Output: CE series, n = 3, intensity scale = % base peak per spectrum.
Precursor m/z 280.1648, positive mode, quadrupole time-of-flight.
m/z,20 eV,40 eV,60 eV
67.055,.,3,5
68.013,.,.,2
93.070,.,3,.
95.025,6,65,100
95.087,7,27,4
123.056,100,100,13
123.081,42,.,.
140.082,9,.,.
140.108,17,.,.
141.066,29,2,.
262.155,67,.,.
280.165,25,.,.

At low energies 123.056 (C6H7N2O+) dominates the spectrum; 95.025 (C4H3N2O+) does so at high energies.
Question: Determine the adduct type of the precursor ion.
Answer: [M+H]+
Question: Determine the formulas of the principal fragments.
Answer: 262.155 C14H20N3O2+; 140.108 C8H14NO+; 123.081 C8H11O+; 123.056 C6H7N2O+; 95.087 C7H11+; 95.025 C4H3N2O+
Question: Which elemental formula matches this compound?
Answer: C14H21N3O3
Question: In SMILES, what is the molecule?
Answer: C(=O)(NC1CCCCCC1C(=O)O)c1cnn(CC)c1
Question: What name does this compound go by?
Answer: 2-(1-ethyl-1H-pyrazole-4-amido)cycloheptane-1-carboxylic acid
